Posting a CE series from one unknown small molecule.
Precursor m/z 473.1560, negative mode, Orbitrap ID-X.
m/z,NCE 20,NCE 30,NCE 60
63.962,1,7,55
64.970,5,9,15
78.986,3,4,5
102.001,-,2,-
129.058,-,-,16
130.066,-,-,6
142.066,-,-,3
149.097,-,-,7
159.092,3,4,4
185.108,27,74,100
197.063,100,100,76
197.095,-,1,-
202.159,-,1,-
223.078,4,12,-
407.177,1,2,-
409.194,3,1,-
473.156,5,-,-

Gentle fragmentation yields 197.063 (C10H13O2S-) as the main ion, while stronger fragmentation makes 185.108 (C12H13N2-) the main ion.
{"adduct": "[M-H]-", "fragments": "197.063 C10H13O2S-, 185.108 C12H13N2-, 129.058 C9H7N-, 64.970 HO2S-, 63.962 O2S-", "formula": "C24H30N2O4S2", "smiles": "CC(C)(C)c1ccc(S(=O)(=O)C2CS(=O)(=O)CC2NCCc2c[nH]c3ccccc23)cc1"}
